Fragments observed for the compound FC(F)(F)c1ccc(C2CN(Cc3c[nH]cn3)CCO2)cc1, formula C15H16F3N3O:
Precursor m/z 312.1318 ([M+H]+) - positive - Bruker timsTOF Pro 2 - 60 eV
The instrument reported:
**Strong** 81.0455
**Medium** 177.0516 [C8H8F3O+], 159.0424 [C8H6F3+], 151.0363, 133.0453 [C9H6F+], 130.0655 [C9H8N+]
**Weak** 166.0469, 148.0562
